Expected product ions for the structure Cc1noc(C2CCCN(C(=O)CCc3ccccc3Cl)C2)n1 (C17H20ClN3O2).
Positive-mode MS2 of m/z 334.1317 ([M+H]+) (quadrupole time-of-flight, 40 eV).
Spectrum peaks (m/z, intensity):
139.0318 (999, C8H8Cl+), 139.0875 (958, C7H11N2O+), 168.1140 (857, C8H14N3O+), 103.0551 (309, C8H7+), 84.0812 (193, C5H10N+), 125.0160 (122, C7H6Cl+), 82.0654 (93, C5H8N+), 112.0767 (85, C6H10NO+), 151.0875 (60, C8H11N2O+), 125.0720 (56, C6H9N2O+), 77.0392 (35, C6H5+), 111.0922 (22, C6H11N2+)
